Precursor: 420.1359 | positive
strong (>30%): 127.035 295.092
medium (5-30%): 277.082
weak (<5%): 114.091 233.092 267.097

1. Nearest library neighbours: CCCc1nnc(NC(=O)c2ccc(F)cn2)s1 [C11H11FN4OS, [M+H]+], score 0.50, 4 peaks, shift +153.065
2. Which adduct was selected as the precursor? [M+H]+
3. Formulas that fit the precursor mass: C20H19F2N3O5 (-1.6 ppm), C11H21F3N7O5P (-1.8 ppm), C13H16F3N9O4 (+2.1 ppm), C26H17N3O3 (+3.9 ppm); 96 CHNOPSFCl formulas within 5 ppm
4. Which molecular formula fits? C20H19F2N3O5
5. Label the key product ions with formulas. 277.082 C13H13N2O5+
6. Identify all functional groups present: amide, lactam, benzene ring, pyridine, aryl fluoride
7. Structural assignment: CC1CCOC2Cn3cc(C(=O)NCc4ccc(F)cc4F)c(=O)c(O)c3C(=O)N12
8. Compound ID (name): Dolutegravir
9. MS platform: Orbitrap ID-X
10. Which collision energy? 45% (normalized)
